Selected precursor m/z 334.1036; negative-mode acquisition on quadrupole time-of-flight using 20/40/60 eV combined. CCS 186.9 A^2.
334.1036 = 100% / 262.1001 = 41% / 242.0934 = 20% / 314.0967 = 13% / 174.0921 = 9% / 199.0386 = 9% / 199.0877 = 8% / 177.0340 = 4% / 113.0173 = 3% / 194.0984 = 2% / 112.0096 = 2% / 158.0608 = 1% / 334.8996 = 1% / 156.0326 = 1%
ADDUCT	[M-H]-
FORMULA	C16H18FN3O2S
FRAGMENTS	314.0967 C16H16N3O2S-; 199.0877 C12H11N2O-; 174.0921 C11H12NO-; 113.0173 C4H5N2S-
SMILES	Cc1cnc(NC(=O)c2ccc(NC(=O)CC(C)C)c(F)c2)s1
NAME	3-fluoro-N-(5-methyl-1,3-thiazol-2-yl)-4-(3-methylbutanamido)benzamide
